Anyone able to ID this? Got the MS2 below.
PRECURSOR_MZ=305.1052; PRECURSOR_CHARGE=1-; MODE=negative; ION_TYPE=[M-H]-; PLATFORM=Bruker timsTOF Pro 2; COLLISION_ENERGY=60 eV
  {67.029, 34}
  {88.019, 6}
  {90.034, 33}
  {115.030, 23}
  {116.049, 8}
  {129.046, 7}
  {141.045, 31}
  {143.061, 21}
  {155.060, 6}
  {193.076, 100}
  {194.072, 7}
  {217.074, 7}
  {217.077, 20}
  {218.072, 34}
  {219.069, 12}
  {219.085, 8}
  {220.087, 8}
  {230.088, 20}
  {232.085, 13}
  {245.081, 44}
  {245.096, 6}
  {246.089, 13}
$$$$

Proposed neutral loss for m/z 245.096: CH2NO2
Predicted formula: C17H14N4O2
Count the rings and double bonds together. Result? 13
Does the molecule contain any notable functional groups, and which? carboxylic acid; benzene ring; pyrazole; pyrimidine
Which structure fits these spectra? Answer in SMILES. Cn1nccc1C=Cc1nc(-c2ccccc2)ncc1C(=O)O
